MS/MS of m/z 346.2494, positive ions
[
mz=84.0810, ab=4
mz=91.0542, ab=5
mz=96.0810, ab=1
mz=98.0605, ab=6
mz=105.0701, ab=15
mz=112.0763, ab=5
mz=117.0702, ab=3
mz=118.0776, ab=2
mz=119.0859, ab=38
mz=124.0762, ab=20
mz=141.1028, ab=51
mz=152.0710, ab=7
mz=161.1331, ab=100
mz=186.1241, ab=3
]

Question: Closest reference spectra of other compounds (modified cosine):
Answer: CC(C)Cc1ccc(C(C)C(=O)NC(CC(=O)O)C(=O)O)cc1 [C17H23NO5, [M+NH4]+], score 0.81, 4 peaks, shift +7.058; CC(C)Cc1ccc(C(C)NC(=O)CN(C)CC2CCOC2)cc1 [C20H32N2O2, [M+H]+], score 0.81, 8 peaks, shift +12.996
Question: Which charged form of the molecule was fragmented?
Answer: [M+H]+
Question: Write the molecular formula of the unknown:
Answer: C20H31N3O2
Question: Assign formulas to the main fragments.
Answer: 161.1331 C12H17+; 141.1028 C7H13N2O+; 124.0762 C7H10NO+; 119.0859 C9H11+; 105.0701 C8H9+
Question: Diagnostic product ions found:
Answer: 91.0542 = benzyl/tropylium, 84.0810 = tetrahydropyridinium (piperidine type)
Question: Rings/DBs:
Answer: 7
Question: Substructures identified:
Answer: amide; tertiary amine; benzene ring; piperidine
Question: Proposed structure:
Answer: O=C(N)C1CCCN(CC(=O)NC(C)c2ccc(CC(C)C)cc2)C1
Question: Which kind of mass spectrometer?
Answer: Bruker timsTOF Pro 2
Question: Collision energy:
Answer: 40 eV
Question: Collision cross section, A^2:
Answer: 196.2
